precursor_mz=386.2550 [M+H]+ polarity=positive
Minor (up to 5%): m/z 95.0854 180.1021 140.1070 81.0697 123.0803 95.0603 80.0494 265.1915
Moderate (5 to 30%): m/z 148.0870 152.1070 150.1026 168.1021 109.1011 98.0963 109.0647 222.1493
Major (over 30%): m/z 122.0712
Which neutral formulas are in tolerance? C21H31N5O2 (-0.1 ppm), C16H31F4N5O (+3.2 ppm), C20H35NO6 (+3.3 ppm), C18H37F2NO3S (+3.9 ppm); 16 CHNOPSFCl formulas within 5 ppm. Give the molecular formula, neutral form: C21H31N5O2. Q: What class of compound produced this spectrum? Piperazines. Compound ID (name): buspirone. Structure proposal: O=C1CC2(CCCC2)CC(=O)N1CCCCN1CCN(c2ncccn2)CC1. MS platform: Orbitrap ID-X. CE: NCE 60.
